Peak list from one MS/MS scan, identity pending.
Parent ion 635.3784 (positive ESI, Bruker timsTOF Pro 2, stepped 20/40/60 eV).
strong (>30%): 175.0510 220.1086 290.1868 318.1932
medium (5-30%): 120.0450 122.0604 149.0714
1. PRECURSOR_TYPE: [2M+H]+
2. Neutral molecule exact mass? 317.1852
3. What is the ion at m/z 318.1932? C16H24N5O2+
4. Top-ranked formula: C16H23N5O2
5. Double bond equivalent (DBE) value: 8
6. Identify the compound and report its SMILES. CCN(C(=O)c1ccc(OC)c(-n2cnnn2)c1)C(C)C(C)C
7. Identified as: N-ethyl-4-methoxy-N-(3-methylbutan-2-yl)-3-(1H-1,2,3,4-tetrazol-1-yl)benzamide
